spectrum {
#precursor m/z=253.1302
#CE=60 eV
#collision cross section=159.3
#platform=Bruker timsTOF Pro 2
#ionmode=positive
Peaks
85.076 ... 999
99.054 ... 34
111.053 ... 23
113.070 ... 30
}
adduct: [M+H]+
formula: C11H16N4O3
smiles: Cc1cc(NC(=O)CCN2CCNC(=O)C2)no1
name: N-(5-methyl-1,2-oxazol-3-yl)-3-(3-oxopiperazin-1-yl)propanamide
